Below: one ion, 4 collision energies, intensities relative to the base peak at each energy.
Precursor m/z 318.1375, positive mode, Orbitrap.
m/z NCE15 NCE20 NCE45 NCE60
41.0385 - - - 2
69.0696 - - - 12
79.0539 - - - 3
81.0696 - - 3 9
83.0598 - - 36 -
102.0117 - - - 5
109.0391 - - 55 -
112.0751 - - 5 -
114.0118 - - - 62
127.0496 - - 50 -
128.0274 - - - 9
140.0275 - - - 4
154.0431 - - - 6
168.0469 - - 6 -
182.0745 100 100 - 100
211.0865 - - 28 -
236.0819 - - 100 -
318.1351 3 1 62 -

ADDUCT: [M+H]+
FRAGMENTS: 182.0745 C8H12N3S+, 114.0118 C3H4N3S+, 109.0391 C5H5N2O+, 83.0598 C4H7N2+, 69.0696 C5H9+
FORMULA: C15H19N5OS
SMILES: c1cc(C2CC2)nnc1OCC1CCN(c2nncs2)CC1
